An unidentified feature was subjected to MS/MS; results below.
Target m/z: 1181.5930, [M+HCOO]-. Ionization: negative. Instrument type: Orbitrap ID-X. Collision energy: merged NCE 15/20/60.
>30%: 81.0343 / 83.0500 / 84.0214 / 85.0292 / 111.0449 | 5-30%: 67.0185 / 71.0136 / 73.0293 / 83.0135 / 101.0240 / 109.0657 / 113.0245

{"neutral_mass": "1136.5979", "precursor_ion": "C56H93O26-", "fragments": "85.0292 C4H5O2-; 84.0214 C4H4O2-; 83.0500 C5H7O-", "diagnostic_ions": "113.0245 = hexuronic-acid or hexose ring fragment", "formula": "C55H92O24", "rdbe": "10", "class": "Lipids and lipid-like molecules > Steroids and steroid derivatives > Steroidal glycosides", "np_class": "Terpenoids; Steroids; Pregnane steroids", "groups": "alcohol, methoxy, glycoside, steroid-type tetracycle", "smiles": "COC1CC(OC2CCC3(C)C(=CCC4(O)C3C(O)C(O)C3(C)C(C(C)O)CCC43O)C2)OC(C)C1OC1CC(OC)C(OC2CC(OC)C(OC3OC(C)C(OC4OC(CO)C(O)C(O)C4O)C(OC)C3O)C(C)O2)C(C)O1", "reported_from": "Hoya carnosa"}
